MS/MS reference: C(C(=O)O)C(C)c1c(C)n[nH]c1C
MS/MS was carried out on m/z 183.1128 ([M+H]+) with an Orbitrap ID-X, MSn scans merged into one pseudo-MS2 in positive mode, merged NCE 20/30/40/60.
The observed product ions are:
{"ms2": [[123.092, 100, "C7H11N2+"], [183.113, 38, "C9H15N2O2+"], [97.076, 21, "C5H9N2+"], [42.034, 16], [67.042, 11], [127.050, 8], [109.040, 7], [82.065, 5], [55.054, 4, "C4H7+"], [57.070, 3, "C4H9+"], [80.049, 3, "C5H6N+"], [56.049, 3]]}
